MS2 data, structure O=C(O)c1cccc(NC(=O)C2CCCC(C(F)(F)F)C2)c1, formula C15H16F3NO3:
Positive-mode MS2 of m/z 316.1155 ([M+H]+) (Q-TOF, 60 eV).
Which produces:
m/z: 77.0200, 77.0393, 79.0544, 81.0703, 83.0295, 85.0451, 90.0344, 91.0545, 92.0511, 94.0655, 95.0297, 103.0356, 109.0454, 111.0609, 120.0450, 121.0289, 123.0406, 131.0672, 136.0398, 151.0734
I(rel): 4, 24, 2, 4, 8, 11, 3, 42, 14, 21, 18, 15, 100, 94, 5, 8, 4, 53, 9, 6
CCS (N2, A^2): 173.9
